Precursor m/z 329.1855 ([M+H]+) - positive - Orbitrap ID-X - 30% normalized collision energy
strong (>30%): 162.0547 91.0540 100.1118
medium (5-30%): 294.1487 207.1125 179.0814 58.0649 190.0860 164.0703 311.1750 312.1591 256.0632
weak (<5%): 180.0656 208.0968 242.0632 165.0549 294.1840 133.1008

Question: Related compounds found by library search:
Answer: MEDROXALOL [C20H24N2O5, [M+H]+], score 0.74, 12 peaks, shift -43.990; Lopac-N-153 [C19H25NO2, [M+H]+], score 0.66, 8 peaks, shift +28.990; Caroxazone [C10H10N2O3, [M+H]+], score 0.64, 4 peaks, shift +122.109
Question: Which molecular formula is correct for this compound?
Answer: C19H24N2O3
Question: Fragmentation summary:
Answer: 162.0547 C9H8NO2+; 100.1118 C6H14N+; 91.0540 C7H7+
Question: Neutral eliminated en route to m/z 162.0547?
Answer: C10H17NO
Question: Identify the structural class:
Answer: Benzenoids > Benzene and substituted derivatives > Benzoic acids and derivatives
Question: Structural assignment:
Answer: CC(CCc1ccccc1)NCC(O)c1ccc(O)c(C(N)=O)c1
Question: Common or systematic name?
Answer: labetalol
